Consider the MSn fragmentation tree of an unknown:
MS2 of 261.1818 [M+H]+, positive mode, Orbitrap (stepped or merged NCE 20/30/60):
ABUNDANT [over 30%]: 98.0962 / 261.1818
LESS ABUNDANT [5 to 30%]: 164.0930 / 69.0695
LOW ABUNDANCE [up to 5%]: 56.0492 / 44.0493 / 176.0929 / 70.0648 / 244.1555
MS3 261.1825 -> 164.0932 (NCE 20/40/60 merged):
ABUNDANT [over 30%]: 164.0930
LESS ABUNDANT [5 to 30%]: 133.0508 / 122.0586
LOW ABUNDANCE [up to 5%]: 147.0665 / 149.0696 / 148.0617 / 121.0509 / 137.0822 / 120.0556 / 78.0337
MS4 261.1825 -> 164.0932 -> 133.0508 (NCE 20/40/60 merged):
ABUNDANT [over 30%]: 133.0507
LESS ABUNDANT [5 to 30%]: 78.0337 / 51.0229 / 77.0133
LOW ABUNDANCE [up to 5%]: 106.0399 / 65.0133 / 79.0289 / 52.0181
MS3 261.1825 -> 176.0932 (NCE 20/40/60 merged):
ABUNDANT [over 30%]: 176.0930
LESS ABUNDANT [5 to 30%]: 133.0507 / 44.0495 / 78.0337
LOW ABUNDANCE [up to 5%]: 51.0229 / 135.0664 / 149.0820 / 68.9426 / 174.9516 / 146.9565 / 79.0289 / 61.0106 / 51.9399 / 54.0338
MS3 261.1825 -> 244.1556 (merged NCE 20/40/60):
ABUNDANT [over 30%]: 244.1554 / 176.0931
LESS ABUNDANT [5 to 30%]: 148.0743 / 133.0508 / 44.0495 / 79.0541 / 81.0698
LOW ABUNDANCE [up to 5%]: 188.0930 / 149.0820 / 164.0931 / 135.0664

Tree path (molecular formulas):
C13H21N6+ -(C6H11N)-> C7H10N5+ -(CH5N)-> C6H5N4+
C13H21N6+ -(C5H11N)-> C8H10N5+
C13H21N6+ -(H3N)-> C13H18N5+
FORMULA	C13H20N6
SMILES	CN(CC1CCNCC1)c1ncnc2c1cnn2C
